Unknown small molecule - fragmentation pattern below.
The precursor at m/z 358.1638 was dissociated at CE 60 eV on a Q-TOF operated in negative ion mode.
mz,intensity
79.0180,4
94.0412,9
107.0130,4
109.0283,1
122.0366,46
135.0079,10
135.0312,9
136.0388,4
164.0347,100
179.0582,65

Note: [M-H]- assumed; M = 358.1638 + 1.0073 = 359.1711 Da.
formula_candidates=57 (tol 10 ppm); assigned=C16H21N7O3; error=+1.4 ppm; rdbe=10
Breaking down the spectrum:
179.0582 C7H7N4O2-, loss of C9H13N3O
135.0312 C5H3N4O-, loss of C11H17N3O2
Observed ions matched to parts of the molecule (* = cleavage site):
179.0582 *n1cnc2c1c(=O)n(C)c(=O)n2C
All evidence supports C16H21N7O3 with the connectivity Cc1nn(C)c(NC(=O)CCn2cnc3c2c(=O)n(C)c(=O)n3C)c1C.
